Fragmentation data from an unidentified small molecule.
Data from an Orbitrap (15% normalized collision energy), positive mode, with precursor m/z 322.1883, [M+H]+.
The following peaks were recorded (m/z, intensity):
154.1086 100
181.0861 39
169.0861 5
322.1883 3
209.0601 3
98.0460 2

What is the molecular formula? C15H23N5O3
Which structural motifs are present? methoxy; benzene ring
Proposed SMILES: CCCCn1nnc(NCc2cc(OC)c(OC)c(OC)c2)n1
